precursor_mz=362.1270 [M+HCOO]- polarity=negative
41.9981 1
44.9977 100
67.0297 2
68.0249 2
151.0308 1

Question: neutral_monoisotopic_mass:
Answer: 317.1288
Question: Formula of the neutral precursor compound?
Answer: C15H16FN5O2
Question: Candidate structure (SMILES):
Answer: n1c(N2CCC(O)(Cn3ccnn3)CC2)oc2cccc(F)c12
Question: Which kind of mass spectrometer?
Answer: Orbitrap ID-X
Question: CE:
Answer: NCE 60%
